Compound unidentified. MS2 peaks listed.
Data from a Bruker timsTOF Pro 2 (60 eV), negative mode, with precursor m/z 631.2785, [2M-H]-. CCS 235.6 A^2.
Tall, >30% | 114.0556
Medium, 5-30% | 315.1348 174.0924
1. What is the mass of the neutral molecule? 316.1423
2. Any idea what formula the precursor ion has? C34H39N4O8-
3. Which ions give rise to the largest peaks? 315.1348 C17H19N2O4-, 174.0924 C11H12NO-, 114.0556 C5H8NO2-
4. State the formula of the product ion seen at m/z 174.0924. C11H12NO-
5. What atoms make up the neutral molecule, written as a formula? C17H20N2O4
6. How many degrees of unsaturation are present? 9
7. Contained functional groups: carboxylic acid; amide; lactam; benzene ring; pyrrolidine
8. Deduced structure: O=C(O)C1CCN(C(=O)Cc2ccc(N3CCCC3=O)cc2)C1
